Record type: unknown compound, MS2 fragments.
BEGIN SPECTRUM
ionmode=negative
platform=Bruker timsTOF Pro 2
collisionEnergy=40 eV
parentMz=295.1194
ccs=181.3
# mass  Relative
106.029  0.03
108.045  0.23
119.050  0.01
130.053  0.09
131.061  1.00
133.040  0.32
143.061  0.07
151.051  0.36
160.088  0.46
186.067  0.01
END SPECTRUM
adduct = [M-H]-
neutral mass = 296.1273
precursor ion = C16H15N4O2-
fragments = 160.088 C9H10N3-, 151.051 C7H7N2O2-, 131.061 C8H7N2-
formula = C16H16N4O2
rdbe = 11
groups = amide, benzene ring, pyridine, imidazole
smiles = Cc1ccc(C(=O)NCCc2nc3ccccc3[nH]2)c(=O)[nH]1
